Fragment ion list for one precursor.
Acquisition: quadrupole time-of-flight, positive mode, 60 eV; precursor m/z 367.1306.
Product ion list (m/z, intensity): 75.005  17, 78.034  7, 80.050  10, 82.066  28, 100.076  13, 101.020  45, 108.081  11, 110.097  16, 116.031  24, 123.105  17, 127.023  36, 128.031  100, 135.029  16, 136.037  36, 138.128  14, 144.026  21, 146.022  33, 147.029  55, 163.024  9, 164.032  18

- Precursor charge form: [M+H]+
- Enter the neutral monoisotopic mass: 366.1225
- Determine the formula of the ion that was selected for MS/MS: C15H22F3N2O3S+
- Fragmentation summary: 146.022 C6H3F3N+, 138.128 C9H16N+, 128.031 C6H4F2N+, 123.105 C8H13N+, 110.097 C7H12N+, 100.076 C5H10NO+, 82.066 C5H8N+
- What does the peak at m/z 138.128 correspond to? C9H16N+
- what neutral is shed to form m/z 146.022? C9H19NO3S
- what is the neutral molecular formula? C15H21F3N2O3S
- Degree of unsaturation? 5
- Detected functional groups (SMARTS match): alcohol; sulfonamide; pyridine; piperidine; trifluoromethyl
- Output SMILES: CC(C)(C)C1CCN(S(=O)(=O)c2ccc(C(F)(F)F)nc2)CC1O
